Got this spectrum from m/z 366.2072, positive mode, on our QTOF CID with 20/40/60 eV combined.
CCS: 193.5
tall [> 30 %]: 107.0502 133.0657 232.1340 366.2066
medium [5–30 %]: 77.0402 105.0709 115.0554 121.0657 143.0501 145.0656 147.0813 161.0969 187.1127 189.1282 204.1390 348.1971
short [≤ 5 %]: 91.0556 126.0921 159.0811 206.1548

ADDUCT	[M+H]+
NEUTRAL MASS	365.1991
FORMULA	C23H27NO3
PRECURSOR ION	C23H28NO3+
FRAGMENTS	348.1971 C23H26NO2+; 232.1340 C14H18NO2+; 189.1282 C13H17O+; 187.1127 C13H15O+; 161.0969 C11H13O+; 147.0813 C10H11O+; 133.0657 C9H9O+; 107.0502 C7H7O+
RDBE	11
SMILES	O=C(N1CCC(CCc2ccc(O)cc2)CC1)C1(O)Cc2ccccc2C1
